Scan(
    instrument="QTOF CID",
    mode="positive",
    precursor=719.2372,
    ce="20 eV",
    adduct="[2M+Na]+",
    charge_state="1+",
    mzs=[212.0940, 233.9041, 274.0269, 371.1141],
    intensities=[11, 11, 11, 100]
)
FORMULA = C16H20N4O3S
RDBE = 9
